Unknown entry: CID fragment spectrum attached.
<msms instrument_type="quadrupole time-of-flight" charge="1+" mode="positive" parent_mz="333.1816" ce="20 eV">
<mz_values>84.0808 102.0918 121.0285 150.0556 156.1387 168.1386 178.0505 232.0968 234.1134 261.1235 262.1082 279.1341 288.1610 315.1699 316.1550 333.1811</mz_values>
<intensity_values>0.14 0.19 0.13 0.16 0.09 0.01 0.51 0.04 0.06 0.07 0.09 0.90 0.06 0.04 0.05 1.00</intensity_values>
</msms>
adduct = [M+H]+
formula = C18H24N2O4
smiles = C1CCC(OCC2CC2)CN1C(=O)c1ccccc1OCC(N)=O
